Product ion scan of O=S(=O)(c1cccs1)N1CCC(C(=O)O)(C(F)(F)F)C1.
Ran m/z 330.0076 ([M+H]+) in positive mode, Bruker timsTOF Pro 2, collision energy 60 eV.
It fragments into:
Abundant (over 30%): 82.9954 [C4H3S+]	98.9908	146.9574 [C4H3O2S2+]
Less abundant (5 to 30%): 77.0207 [C3H3F2+]	89.0210 [C4H3F2+]	97.0110	98.0408	118.0473 [C5H6F2N+]	130.0657	130.9627	135.0260	159.0428	162.0373	183.0071	186.0533
Low abundance (up to 5%): 78.0350
CCS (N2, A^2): 157.7
